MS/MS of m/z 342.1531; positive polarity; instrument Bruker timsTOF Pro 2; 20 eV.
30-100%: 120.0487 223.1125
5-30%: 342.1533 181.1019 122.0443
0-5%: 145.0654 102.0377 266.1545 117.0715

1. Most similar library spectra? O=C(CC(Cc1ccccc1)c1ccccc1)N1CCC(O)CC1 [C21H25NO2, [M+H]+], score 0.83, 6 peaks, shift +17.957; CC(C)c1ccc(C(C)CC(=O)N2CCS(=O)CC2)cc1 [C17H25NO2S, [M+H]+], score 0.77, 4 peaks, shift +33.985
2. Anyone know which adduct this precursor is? [M+H]+
3. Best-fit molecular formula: C20H23NO2S
4. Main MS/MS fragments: 223.1125 C16H15O+, 181.1019 C14H13+, 145.0654 C10H9O+, 120.0487 C4H10NOS+
5. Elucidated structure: C1CS(=O)CCN1C(=O)CC(Cc1ccccc1)c1ccccc1
